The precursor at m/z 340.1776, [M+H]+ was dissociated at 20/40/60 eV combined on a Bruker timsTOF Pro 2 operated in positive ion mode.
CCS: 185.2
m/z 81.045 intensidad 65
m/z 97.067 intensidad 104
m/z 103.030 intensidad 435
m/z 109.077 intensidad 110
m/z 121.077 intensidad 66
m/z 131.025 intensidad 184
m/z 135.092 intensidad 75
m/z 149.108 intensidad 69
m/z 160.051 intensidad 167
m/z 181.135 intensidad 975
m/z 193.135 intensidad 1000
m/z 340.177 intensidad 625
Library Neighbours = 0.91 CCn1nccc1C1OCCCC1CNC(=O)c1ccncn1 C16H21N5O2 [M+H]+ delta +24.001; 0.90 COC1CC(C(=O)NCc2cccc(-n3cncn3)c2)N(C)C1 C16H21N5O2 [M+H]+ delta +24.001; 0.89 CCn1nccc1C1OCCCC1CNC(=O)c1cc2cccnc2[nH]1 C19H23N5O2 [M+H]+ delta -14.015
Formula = C18H21N5O2
Groups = amide, nitrile, pyridine, pyrazole
Smiles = CCn1nccc1C1OCCCC1CNC(=O)c1cc(C#N)ccn1
Name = 4-cyano-N-{[(2R,3S)-2-(1-ethyl-1H-pyrazol-5-yl)oxan-3-yl]methyl}pyridine-2-carboxamide
